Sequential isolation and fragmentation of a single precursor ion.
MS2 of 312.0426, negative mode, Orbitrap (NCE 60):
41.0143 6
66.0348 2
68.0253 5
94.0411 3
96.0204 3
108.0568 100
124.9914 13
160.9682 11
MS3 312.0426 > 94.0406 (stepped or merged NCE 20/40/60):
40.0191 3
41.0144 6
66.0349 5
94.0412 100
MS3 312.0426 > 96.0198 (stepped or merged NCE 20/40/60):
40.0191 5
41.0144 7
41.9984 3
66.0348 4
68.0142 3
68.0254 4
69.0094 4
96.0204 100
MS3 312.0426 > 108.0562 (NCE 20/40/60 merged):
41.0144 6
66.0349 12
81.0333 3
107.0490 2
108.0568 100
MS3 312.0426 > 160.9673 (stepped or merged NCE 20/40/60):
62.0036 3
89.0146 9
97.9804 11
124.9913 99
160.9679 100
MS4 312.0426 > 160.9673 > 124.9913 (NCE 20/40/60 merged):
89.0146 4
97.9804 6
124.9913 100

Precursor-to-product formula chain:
C12H12Cl2N5O- -(C8H8Cl2N2O)-> C4H4N3-
C12H12Cl2N5O- -(C9H10Cl2N2)-> C3H2N3O-
C12H12Cl2N5O- -(C7H6Cl2N2O)-> C5H6N3-
C12H12Cl2N5O- -(C7H9N3O)-> C5H3Cl2N2- -(ClH)-> C5H2ClN2-
{"adduct": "[M-H]-", "formula": "C12H13Cl2N5O", "smiles": "Clc1cnc(NCC2CCC(c3ncn[nH]3)O2)c(Cl)c1", "name": "3,5-dichloro-N-{[(2R,5S)-5-(1H-1,2,4-triazol-5-yl)oxolan-2-yl]methyl}pyridin-2-amine"}
